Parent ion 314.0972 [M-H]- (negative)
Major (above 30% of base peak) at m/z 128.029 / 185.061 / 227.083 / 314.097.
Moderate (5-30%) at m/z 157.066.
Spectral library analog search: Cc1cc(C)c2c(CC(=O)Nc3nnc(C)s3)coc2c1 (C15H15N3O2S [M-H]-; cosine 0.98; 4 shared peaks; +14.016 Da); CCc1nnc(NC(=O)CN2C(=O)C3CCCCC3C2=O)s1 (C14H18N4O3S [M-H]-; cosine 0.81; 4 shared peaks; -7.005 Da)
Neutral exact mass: 315.1041
Formulas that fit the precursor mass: C16H17N3O2S (+1.0 ppm), C11H18ClN7S (+3.8 ppm), C13H16ClF2N5 (-5.6 ppm), C12H17N3O7 (-6.9 ppm), C8H16ClF2N7O2 (+7.2 ppm); 47 CHNOPSFCl formulas within 10 ppm
Provide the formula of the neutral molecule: C16H17N3O2S
Product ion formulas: 185.061 C12H9O2-; 157.066 C11H9O-; 128.029 C4H6N3S-
From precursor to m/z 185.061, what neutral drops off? C4H7N3S
Notes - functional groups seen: amide; benzene ring; furan
Common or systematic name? 2-(4,6-dimethyl-1-benzofuran-3-yl)-N-(5-ethyl-1,3,4-thiadiazol-2-yl)acetamide
What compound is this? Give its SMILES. CCc1nnc(NC(=O)Cc2coc3cc(C)cc(C)c23)s1
MS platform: Bruker timsTOF Pro 2
Energy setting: stepped 20/40/60 eV
Collision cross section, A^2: 180.9
